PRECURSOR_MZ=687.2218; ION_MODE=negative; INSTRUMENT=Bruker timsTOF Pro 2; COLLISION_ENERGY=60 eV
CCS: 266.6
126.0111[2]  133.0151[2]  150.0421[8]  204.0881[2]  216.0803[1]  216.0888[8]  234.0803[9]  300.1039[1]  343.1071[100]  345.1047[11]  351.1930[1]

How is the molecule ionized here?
[2M-H]-
From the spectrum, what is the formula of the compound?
C16H17ClN6O
MS2 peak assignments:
343.1071 C16H16ClN6O-, 216.0888 C10H10N5O-, 150.0421 C5H4N5O-
Inferred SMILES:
O=c1nc(NCC2CCN(c3ccccc3Cl)C2)[nH]c2[nH]ncc12
